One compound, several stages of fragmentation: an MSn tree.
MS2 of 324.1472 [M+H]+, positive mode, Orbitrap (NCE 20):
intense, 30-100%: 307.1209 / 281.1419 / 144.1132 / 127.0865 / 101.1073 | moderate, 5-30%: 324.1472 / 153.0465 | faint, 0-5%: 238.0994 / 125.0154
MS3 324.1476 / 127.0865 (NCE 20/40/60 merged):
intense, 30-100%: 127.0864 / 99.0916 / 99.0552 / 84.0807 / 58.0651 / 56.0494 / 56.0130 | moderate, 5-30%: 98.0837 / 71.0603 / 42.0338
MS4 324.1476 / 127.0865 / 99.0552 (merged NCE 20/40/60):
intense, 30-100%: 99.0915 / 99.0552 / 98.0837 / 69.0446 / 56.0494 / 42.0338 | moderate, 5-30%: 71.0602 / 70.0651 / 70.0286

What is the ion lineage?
C16H23ClN3O2+, minus C10H12ClNO gives C6H11N2O+, minus C2H4 gives C4H7N2O+
- Give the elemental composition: C16H22ClN3O2
- Write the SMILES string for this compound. CC(Cc1cccc(Cl)c1)C(=O)N1CCCN(C(N)=O)CC1
